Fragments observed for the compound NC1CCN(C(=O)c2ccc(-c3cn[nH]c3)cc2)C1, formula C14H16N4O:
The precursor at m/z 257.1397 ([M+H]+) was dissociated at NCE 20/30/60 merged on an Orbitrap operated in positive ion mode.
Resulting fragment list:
89.038  0.105 / 115.054  0.024 / 116.049  0.453
134.060  0.062 / 143.060  0.048 / 161.071  0.063
171.055  1.000 / 257.139  0.140
